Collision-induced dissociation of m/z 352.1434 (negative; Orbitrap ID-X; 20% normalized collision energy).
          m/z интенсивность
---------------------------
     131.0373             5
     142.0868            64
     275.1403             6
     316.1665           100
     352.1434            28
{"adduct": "[M+Cl]-", "formula": "C17H23N3O3", "smiles": "Cc1noc(-c2ccccc2)c1NC(=O)NC(C)(C)C(C)(C)O"}
